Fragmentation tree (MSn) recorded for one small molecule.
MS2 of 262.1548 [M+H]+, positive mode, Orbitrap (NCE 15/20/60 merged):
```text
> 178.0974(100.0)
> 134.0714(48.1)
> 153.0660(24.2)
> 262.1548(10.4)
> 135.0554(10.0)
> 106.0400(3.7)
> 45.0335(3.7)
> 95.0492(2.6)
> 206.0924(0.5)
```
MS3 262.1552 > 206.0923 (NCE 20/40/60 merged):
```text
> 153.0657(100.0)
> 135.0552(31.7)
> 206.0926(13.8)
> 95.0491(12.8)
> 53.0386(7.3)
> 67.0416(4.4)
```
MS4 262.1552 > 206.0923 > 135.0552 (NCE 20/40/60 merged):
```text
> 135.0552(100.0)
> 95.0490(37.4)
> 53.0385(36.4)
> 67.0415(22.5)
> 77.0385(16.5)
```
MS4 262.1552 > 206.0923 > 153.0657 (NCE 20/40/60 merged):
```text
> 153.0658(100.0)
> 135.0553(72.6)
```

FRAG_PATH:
C14H20N3O2+ -(C4H8)-> C10H12N3O2+ -(C3H5NO)-> C7H7N2O+
C14H20N3O2+ -(C4H8)-> C10H12N3O2+ -(C3H3N)-> C7H9N2O2+
{"formula": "C14H19N3O2", "smiles": "O=C(c1n[nH]c2c1CCC2)N1CCOCC1C1CC1"}
